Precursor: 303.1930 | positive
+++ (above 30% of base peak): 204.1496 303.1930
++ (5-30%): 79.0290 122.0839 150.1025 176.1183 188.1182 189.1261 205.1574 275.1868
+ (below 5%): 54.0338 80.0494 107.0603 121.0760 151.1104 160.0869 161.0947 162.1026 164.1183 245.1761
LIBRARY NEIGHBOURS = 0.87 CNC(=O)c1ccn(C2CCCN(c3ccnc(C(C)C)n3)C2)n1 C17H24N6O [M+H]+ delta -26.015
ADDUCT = [M+H]+
NEUTRAL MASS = 302.1855
FORMULA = C15H22N6O
RDBE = 8
SMILES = CC(C)c1nccc(N2CCCC(n3cc(CO)nn3)C2)n1
INSTRUMENT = Orbitrap ID-X, MSn scans merged into one pseudo-MS2
COLLISION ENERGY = NCE 20/30/40/60 merged
